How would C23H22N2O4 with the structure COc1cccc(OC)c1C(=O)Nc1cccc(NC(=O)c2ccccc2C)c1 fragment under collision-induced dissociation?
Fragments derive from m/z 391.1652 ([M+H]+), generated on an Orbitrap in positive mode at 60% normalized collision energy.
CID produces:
+++, above 30% of base peak: 165.0546 [C9H9O3+]. ++, 5-30%: 147.0916,149.0232 [C8H5O3+],150.0310 [C8H6O3+],168.0419. +, below 5%: 119.0489 [C8H7O+],122.0360 [C7H6O2+].
